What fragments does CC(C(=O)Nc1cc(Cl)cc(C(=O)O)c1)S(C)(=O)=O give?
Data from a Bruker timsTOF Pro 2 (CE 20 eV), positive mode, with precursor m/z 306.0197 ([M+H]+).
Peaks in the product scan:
126.0112	51
135.0114	521
154.0059	932
172.0168	281
181.0295	32
209.0244	137
288.0092	999
Ion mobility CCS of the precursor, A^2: 171.0
